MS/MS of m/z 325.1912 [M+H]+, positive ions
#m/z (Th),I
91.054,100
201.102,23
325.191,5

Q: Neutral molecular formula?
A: C20H24N2O2
Q: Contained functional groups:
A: amide, benzene ring, pyridine
Q: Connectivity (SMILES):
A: O=C(CCC1CCCC1)Nc1ncccc1OCc1ccccc1
Q: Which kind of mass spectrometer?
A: Orbitrap ID-X
Q: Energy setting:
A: NCE 30
